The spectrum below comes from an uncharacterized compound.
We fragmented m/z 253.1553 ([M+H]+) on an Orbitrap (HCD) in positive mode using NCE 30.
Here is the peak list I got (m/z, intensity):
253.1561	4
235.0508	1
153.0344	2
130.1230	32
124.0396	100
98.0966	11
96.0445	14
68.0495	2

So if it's [M+H]+, the molecule itself is 253.1553 - 1.0073 = 252.1480 Da.
Formula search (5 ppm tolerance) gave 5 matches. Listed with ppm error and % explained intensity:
C10H21FN2O4 -2.0 ppm, 26%
C13H20N2O3 +2.5 ppm, 98%
C11H22F2N2S +3.4 ppm, 8%
C11H25O4P -4.1 ppm, 0%
C12H25ClO3 -4.8 ppm, 0%
Fragments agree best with C13H20N2O3, which has 5 rings plus double bonds and a +2.5 ppm error.
Taking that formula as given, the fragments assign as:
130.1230 C7H16NO+, loss of C6H5NO2
124.0396 C6H6NO2+, loss of C7H15NO
98.0966 C6H12N+, loss of C7H9NO3
96.0445 C5H6NO+, loss of C8H15NO2
Substructures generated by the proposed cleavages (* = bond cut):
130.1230 *N1CCC(COC)CC1
124.0396 *C(=O)CCc1ccon1
98.0966 *CC1CCN(*)CC1
96.0445 *CCc1ccon1
Spectrum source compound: C(OC)C1CCN(C(=O)CCc2ccon2)CC1, C13H20N2O3.
